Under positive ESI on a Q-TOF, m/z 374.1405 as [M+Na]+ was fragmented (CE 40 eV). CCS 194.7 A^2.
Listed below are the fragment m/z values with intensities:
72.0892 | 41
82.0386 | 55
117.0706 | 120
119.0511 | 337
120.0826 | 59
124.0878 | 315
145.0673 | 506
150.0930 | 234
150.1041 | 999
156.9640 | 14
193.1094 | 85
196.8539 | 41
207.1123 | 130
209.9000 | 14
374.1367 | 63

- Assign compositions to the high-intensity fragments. 150.1041 C10H14O+, 150.0930 C9H12NO+, 124.0878 C8H12O+, 119.0511 C5H11OS+, 117.0706 C9H9+
- Propose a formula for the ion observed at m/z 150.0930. C9H12NO+
- Which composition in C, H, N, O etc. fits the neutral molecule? C18H25NO4S
- Which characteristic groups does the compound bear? amide; methoxy; benzene ring
- What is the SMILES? COc1ccc2c(c1)CC(C)N(C(=O)CC1CCS(=O)(=O)C1)C2C
